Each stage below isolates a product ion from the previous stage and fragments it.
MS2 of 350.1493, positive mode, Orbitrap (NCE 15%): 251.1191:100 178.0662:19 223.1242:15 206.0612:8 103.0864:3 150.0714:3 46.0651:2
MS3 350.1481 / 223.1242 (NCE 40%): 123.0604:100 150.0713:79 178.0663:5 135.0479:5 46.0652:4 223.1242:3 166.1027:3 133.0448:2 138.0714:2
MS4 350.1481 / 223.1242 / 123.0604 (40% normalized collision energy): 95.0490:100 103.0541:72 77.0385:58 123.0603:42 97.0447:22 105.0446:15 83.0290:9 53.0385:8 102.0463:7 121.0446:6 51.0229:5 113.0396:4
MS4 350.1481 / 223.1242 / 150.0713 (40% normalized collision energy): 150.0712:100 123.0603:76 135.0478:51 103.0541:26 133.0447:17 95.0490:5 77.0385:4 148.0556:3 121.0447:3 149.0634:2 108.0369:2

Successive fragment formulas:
C15H20F4N3O2+, minus C3H4F3NO gives C12H16FN2O+, minus C4H8N2O gives C8H8F+
C15H20F4N3O2+, minus C3H4F3NO gives C12H16FN2O+, minus C3H7NO gives C9H9FN+
Question: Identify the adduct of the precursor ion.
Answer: [M+H]+
Question: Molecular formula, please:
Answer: C15H19F4N3O2
Question: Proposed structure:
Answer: CCNC(=O)CNC(=O)C(NCC(F)(F)F)c1ccc(F)cc1C
